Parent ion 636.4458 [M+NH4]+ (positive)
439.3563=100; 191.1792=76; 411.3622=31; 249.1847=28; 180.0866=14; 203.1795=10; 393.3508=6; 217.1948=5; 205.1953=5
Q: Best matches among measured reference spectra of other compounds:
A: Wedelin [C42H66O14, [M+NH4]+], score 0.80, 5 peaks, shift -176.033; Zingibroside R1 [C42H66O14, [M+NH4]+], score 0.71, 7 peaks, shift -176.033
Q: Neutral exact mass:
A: 618.4132
Q: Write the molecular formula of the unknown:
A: C36H58O8
Q: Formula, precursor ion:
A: C36H62NO8+
Q: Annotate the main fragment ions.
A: 439.3563 C30H47O2+, 411.3622 C29H47O+, 393.3508 C29H45+, 249.1847 C16H25O2+, 217.1948 C16H25+, 205.1953 C15H25+, 203.1795 C15H23+, 191.1792 C14H23+
Q: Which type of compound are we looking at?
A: Lipids and lipid-like molecules / Prenol lipids
Q: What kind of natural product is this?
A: Terpenoids > Triterpenoids > Oleanane triterpenoids
Q: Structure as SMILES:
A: CC1(C)CCC2(C(=O)OC3OC(CO)C(O)C(O)C3O)CCC3(C)C(=CCC4C5(C)CCC(O)C(C)(C)C5CCC43C)C2C1
Q: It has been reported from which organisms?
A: Panax japonicus, Hemsleya macrosperma, Hemsleya graciliflora, Hemsleya chinensis and others
Q: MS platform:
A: Orbitrap ID-X
Q: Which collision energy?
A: 20% (normalized)
